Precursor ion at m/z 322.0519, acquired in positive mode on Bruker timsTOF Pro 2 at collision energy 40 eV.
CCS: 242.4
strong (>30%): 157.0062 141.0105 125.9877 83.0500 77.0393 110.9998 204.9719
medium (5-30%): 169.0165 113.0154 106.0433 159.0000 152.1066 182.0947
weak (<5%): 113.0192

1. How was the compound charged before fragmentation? [M+H]+
2. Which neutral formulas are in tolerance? C12H16ClNO5S (+2.7 ppm), C12H10F3NO6 (-4.4 ppm), C19H9F2NS (+7.0 ppm); 77 CHNOPSFCl formulas within 10 ppm
3. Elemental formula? C12H16ClNO5S
4. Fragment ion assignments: 141.0105 C7H6ClO+; 83.0500 C5H7O+; 77.0393 C6H5+
5. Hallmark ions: 77.0393 = phenyl
6. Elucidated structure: COc1ccc(S(=O)(=O)NC2CC(O)C(O)C2)cc1Cl
